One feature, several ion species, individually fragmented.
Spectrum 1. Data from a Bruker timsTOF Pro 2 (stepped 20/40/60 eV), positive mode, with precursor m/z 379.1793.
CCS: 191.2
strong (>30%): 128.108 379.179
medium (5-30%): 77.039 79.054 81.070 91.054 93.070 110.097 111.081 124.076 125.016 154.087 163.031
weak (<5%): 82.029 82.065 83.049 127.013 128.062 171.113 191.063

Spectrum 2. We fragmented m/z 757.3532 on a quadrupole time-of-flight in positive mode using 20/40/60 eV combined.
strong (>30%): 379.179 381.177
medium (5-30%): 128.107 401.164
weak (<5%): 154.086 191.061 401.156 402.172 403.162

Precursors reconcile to 378.1720 from 379.1793 as [M+H]+, 378.1730 from 757.3532 as [2M+H]+.
Q: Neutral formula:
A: C20H27ClN2O3
Q: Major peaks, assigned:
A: from the [M+H]+ precursor, 154.087 C8H12NO2+, 128.108 C7H14NO+, 125.016 C7H6Cl+, 81.070 C6H9+, 79.054 C6H7+
Q: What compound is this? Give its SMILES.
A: C1CC(CNC(=O)N2CC(C3CCOC3)C2)(c2cccc(Cl)c2)CCO1
